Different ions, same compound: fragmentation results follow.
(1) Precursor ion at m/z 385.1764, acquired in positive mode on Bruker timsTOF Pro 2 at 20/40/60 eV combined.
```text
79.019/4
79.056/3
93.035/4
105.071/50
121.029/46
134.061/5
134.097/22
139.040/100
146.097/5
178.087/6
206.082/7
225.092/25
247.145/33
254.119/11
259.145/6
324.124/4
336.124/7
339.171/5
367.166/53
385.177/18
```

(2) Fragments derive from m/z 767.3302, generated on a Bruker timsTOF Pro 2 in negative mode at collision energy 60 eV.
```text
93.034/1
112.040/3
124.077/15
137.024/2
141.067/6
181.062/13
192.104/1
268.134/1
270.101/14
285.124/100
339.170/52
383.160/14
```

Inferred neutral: 384.1691 from 385.1764 as [M+H]+; 384.1687 from 767.3302 as [2M-H]-
Formula	C21H24N2O5
Fragments	from the [2M-H]- precursor, 383.160 C21H23N2O5-, 339.170 C20H23N2O3-, 141.067 C6H9N2O2-, 124.077 C7H10NO-
Name	2-methyl-5-({N-methyl-1-[5-oxo-1-(2-phenylethyl)pyrrolidin-3-yl]formamido}methyl)furan-3-carboxylic acid
Smiles	Cc1oc(CN(C)C(=O)C2CC(=O)N(CCc3ccccc3)C2)cc1C(=O)O
